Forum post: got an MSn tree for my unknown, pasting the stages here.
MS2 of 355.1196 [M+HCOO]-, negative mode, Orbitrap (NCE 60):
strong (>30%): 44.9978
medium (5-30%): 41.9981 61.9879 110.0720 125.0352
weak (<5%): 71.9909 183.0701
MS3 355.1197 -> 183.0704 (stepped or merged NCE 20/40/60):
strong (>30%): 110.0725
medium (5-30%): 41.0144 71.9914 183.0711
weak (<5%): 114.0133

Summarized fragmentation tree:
C13H19N6O4S- -(C6H8N2O4)-> C7H11N4S-
Formula: C12H18N6O2S
Smiles: Cc1nsc(N2CCN(C(=O)C3(NC(N)=O)CC3)CC2)n1
